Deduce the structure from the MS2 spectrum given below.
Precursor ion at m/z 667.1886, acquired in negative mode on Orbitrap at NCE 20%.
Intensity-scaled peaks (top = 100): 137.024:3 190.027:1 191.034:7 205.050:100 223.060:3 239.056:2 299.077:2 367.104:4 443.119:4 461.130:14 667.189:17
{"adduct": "[M-H]-", "formula": "C30H36O17", "smiles": "COc1cc(C=CC(=O)OC2C(O)C(CO)OC2(CO)OC2OC(COC(=O)c3ccc(O)cc3)C(O)C(O)C2O)cc(OC)c1O", "name": "Tenuifoliside B", "main_genus": "Polygala"}
